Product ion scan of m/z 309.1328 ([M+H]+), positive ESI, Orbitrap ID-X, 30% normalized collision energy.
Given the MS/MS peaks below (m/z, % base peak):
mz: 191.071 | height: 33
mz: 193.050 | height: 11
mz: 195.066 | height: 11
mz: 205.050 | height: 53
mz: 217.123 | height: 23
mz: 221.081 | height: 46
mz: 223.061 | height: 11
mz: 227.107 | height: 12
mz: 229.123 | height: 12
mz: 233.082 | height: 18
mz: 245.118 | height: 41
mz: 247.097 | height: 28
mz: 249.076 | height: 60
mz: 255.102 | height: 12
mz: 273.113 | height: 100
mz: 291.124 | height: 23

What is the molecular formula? C16H20O6
Which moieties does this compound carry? alcohol, methoxy, benzene ring
What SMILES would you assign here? COc1cc(OC)c2c(=O)oc(CC(O)CC(C)O)cc2c1
